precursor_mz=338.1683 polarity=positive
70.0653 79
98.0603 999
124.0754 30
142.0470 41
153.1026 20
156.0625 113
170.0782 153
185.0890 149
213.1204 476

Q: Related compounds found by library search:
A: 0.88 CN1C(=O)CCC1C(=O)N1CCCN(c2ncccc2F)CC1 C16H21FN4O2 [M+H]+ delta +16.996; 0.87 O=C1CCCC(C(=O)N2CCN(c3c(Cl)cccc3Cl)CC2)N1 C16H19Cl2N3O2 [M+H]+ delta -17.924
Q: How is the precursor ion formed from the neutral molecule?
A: [M+H]+
Q: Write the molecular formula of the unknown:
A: C17H21F2N3O2
Q: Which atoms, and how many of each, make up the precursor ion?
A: C17H22F2N3O2+
Q: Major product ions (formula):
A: 213.1204 C11H15F2N2+, 185.0890 C9H11F2N2+, 170.0782 C9H10F2N+, 156.0625 C8H8F2N+, 98.0603 C5H8NO+
Q: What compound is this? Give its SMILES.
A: O=C1CCCC(C(=O)N2CCCN(c3cccc(F)c3F)CC2)N1
Q: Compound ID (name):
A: 6-[4-(2,3-difluorophenyl)-1,4-diazepane-1-carbonyl]piperidin-2-one
Q: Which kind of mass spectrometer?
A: Bruker timsTOF Pro 2
Q: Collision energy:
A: 40 eV
Q: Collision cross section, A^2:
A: 171.5
